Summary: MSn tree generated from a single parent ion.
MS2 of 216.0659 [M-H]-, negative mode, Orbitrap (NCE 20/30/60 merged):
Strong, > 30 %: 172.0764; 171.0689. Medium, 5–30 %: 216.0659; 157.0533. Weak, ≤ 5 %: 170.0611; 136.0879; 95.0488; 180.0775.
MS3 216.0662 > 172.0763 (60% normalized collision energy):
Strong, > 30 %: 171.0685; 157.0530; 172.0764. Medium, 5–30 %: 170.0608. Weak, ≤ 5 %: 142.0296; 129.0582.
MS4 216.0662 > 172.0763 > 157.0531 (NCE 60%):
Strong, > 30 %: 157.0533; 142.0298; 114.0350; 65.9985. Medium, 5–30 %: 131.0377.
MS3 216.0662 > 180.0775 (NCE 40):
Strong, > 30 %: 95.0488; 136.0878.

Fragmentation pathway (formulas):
C12H10NO3- -(CO2)-> C11H10NO- -(CH3)-> C10H7NO-
Chemical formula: C12H11NO3
SMILES: Cc1cc(C)c2[nH]cc(C(=O)O)c(=O)c2c1
So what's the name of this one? 6,8-Dimethyl-4-hydroxyquinoline-3-carboxylic acid
